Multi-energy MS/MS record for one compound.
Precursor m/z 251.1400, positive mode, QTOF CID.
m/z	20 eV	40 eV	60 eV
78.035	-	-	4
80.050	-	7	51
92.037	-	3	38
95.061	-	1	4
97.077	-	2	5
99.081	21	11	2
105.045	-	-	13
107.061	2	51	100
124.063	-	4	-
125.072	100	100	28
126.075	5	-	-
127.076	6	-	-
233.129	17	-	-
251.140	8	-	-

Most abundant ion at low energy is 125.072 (C6H9N2O+); at high energy it is 107.061 (C6H7N2+).
1. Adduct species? [M+H]+
2. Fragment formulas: 233.129 C13H17N2O2+; 125.072 C6H9N2O+; 107.061 C6H7N2+; 105.045 C6H5N2+; 99.081 C6H11O+; 92.037 C5H4N2+; 80.050 C5H6N+
3. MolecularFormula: C13H18N2O3
4. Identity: N-(2-hydroxy-6-methylpyridin-3-yl)-2-methyloxane-3-carboxamide
5. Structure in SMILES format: Cc1ccc(NC(=O)C2CCCOC2C)c(O)n1
